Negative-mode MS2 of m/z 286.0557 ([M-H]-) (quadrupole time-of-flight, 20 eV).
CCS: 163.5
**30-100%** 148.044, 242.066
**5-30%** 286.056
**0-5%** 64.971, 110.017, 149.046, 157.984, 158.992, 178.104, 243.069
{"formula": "C12H14FNO4S", "precursor_ion": "C12H13FNO4S-", "smiles": "C=CCN(CC)S(=O)(=O)c1cc(F)cc(C(=O)O)c1"}
